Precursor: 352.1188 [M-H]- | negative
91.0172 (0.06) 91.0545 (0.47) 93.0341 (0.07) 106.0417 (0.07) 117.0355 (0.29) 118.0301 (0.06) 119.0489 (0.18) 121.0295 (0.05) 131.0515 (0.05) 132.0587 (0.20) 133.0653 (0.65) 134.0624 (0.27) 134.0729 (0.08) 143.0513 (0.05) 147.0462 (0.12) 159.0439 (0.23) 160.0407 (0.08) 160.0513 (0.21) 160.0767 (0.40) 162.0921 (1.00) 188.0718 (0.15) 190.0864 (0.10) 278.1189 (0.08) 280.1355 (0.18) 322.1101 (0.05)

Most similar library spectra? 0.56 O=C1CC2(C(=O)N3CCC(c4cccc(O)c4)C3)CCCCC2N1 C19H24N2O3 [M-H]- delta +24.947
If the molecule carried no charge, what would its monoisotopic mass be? 353.1263
From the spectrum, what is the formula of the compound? C20H19NO5
Peak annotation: 162.0921 C10H12NO-, 160.0767 C10H10NO-, 160.0513 C10H8O2-, 159.0439 C10H7O2-, 134.0624 C8H8NO-, 133.0653 C9H9O-, 117.0355 C8H5O-, 91.0545 C7H7-
Give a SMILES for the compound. O=C(Cc1cccc(C(=O)O)c1)N1CCCC1c1ccc2c(c1)OCO2
MS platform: Bruker timsTOF Pro 2
Collision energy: 40 eV
CCS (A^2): 192.6
